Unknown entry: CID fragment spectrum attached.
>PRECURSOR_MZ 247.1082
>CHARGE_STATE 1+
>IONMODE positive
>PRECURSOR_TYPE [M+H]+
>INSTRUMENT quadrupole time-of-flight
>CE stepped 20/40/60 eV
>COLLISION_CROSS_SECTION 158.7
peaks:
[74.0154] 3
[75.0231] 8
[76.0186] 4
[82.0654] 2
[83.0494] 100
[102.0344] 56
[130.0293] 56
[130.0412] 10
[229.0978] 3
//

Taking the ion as [M+H]+, the neutral mass is 247.1082 - 1.0073 = 246.1009 Da.
16 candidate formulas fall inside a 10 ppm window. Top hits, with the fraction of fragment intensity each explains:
C13H14N2O3 +2.0 ppm, 100%
C10H15FN2O4 -2.7 ppm, 44%
C7H15N6O2P +6.1 ppm, 73%
C13H14N2O3 is favoured by the fragmentation data (+2.0 ppm; RDBE 8).
Peak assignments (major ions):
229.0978 C13H13N2O2+, loss of water (H2O)
130.0293 C8H4NO+, loss of C5H11NO2
102.0344 C7H4N+, loss of C6H11NO3
83.0494 C5H7O+, loss of C8H8N2O2
76.0186 C5H2N+, loss of C8H13NO3
75.0231 C6H3+, loss of C7H12N2O3
Answer: C13H14N2O3, N#Cc1cccc(C(=O)NCC2(O)CCOC2)c1
